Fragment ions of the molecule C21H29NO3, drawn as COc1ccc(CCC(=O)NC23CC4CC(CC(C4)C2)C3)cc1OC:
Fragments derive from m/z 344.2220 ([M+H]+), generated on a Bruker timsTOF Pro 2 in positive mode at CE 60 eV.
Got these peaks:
77.0391  21% [C6H5+]
79.0548  29% [C6H7+]
81.0704  11% [C6H9+]
91.0550  18% [C7H7+]
93.0705  48% [C7H9+]
105.0707  3% [C8H9+]
107.0860  38% [C8H11+]
135.1174  100% [C10H15+]
